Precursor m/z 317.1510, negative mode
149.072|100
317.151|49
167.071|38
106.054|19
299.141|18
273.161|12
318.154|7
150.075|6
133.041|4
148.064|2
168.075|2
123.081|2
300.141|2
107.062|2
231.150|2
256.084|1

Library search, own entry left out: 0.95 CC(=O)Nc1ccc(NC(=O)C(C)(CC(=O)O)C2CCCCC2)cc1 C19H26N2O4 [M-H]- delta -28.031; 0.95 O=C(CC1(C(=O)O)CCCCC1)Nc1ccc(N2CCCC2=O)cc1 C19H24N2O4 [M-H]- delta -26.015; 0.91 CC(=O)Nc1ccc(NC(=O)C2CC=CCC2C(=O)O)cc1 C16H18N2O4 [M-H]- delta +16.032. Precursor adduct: [M-H]-. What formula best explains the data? C17H22N2O4. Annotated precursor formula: C17H21N2O4-. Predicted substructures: carboxylic acid; amide; benzene ring. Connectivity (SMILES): CC(=O)Nc1ccc(NC(=O)CC2(C(=O)O)CCCCC2)cc1. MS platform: Bruker timsTOF Pro 2. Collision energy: stepped 20/40/60 eV. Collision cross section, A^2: 182.4.
